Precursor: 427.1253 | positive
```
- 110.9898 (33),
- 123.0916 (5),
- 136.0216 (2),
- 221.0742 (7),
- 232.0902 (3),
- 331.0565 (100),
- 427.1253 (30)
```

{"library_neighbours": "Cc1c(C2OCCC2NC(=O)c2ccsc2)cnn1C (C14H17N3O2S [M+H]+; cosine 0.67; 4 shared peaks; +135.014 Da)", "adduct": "[M+H]+", "neutral_mass": "426.1184", "formula": "C21H22N4O2S2", "precursor_ion": "C21H23N4O2S2+", "smiles": "CCOc1cccc2sc(N(CCn3nc(C)cc3C)C(=O)c3cccs3)nc12", "instrument": "Orbitrap ID-X", "collision_energy": "NCE 20%"}
